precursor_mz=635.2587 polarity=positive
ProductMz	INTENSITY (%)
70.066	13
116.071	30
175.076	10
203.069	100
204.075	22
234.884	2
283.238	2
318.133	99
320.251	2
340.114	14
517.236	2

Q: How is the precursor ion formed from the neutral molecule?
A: [2M+H]+
Q: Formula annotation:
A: C17H19NO5
Q: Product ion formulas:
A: 318.133 C17H20NO5+; 203.069 C12H11O3+; 116.071 C5H10NO2+
Q: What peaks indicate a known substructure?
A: 70.066 = pyrrolinium (proline/pyrrolidine immonium)
Q: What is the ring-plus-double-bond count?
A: 9
Q: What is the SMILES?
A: O=C(O)C1CCCN1C(=O)C1CC1c1ccc2c(c1)OCCO2
Q: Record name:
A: (2R)-1-[2-(2,3-dihydro-1,4-benzodioxin-6-yl)cyclopropanecarbonyl]pyrrolidine-2-carboxylic acid
Q: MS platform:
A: Bruker timsTOF Pro 2
Q: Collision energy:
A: 40 eV
Q: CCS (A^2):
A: 244.2
